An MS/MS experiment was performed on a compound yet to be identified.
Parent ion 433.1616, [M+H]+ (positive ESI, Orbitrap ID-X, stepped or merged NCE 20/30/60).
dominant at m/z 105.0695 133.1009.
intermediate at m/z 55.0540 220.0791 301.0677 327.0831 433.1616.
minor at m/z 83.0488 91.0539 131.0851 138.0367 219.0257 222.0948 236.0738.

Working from [M+H]+: M = 433.1616 - 1.0073 = 432.1543 Da.
Accurate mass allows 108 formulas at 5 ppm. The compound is C22H28N2O3S2 (+0.4 ppm, 10 rings plus double bonds).
Reading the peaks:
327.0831 C14H19N2O3S2+, loss of C8H10
301.0677 C12H17N2O3S2+, loss of C10H12
220.0791 C12H14NOS+, loss of C10H15NO2S
133.1009 C10H13+, loss of C12H16N2O3S2
105.0695 C8H9+, loss of C14H20N2O3S2
55.0540 C4H7+, loss of C18H22N2O3S2
Best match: 5-CYCLOBUTANECARBONYL-N-[1-(4-ETHYLPHENYL)ETHYL]-4H,5H,6H,7H-THIENO[3,2-C]PYRIDINE-2-SULFONAMIDE (C22H28N2O3S2), SMILES CCc1ccc(C(C)NS(=O)(=O)c2cc3c(s2)CCN(C(=O)C2CCC2)C3)cc1
Chiral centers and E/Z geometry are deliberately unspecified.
